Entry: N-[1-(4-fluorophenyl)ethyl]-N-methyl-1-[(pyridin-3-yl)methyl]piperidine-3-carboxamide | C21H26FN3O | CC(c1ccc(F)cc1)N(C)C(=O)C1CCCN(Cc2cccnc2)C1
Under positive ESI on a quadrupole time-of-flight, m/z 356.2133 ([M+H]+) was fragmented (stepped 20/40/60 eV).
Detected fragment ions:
mz = [356.214, 123.061, 103.055, 234.161, 141.103, 92.050, 94.066, 175.123]
intensity = [1000, 891, 465, 407, 294, 275, 213, 150]
annotation = ["C21H27FN3O+", "C8H8F+", "C8H7+", "C13H20N3O+", "C7H13N2O+", "C6H6N+", "", "C11H15N2+"]
Ion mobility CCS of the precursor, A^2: 188.2
